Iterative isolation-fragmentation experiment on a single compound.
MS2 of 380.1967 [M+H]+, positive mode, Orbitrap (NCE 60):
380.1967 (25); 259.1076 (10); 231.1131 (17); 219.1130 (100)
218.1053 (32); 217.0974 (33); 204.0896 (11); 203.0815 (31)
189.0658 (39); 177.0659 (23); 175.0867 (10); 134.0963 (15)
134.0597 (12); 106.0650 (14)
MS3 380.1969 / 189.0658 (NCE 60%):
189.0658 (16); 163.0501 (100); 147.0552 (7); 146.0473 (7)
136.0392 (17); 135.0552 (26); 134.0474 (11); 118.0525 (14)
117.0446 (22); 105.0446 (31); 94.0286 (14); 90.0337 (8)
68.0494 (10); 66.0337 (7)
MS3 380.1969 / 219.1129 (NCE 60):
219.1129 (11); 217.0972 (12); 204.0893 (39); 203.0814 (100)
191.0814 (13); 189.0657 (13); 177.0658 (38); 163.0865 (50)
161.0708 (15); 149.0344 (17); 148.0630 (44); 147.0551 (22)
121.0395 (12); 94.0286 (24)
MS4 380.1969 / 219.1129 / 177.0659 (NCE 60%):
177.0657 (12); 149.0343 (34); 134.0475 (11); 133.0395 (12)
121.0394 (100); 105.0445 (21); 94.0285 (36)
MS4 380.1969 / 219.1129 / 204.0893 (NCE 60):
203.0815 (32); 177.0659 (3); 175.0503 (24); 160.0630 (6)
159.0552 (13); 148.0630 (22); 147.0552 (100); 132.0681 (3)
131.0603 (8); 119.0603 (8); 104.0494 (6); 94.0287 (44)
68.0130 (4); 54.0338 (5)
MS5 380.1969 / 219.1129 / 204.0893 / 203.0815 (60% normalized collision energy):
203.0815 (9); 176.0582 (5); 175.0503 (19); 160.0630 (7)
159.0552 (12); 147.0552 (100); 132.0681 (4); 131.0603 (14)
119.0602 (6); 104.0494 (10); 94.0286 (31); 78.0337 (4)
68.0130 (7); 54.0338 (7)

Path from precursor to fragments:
C22H26N3O3+, minus C12H17NO gives C10H9N2O2+
C22H26N3O3+, minus C10H11NO gives C12H15N2O2+, minus C3H6 gives C9H9N2O2+
C22H26N3O3+, minus C10H11NO gives C12H15N2O2+, minus CH3 gives C11H12N2O2+, minus H gives C11H11N2O2+
FORMULA: C22H25N3O3
SMILES: CCc1ccc(NC(=O)Cn2c(C(C)C)nc3cc4c(cc32)OCCO4)cc1
